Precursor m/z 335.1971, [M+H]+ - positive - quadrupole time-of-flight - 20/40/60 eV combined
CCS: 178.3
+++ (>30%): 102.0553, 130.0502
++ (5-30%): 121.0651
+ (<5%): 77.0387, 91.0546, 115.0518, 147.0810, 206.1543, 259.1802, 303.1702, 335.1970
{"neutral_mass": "334.1893", "candidate_formulas": "C18H26N2O4 (+1.7 ppm), C16H28F2N2OS (+2.3 ppm), C18H26F4O (-6.4 ppm), C15H30N2O4S (-8.4 ppm); 28 CHNOPSFCl formulas within 10 ppm", "formula": "C18H26N2O4", "smiles": "COC(=O)N(C)CC(=O)N1CCCCCC1c1ccc(OC)cc1", "name": "methyl N-{2-[2-(4-methoxyphenyl)azepan-1-yl]-2-oxoethyl}-N-methylcarbamate"}
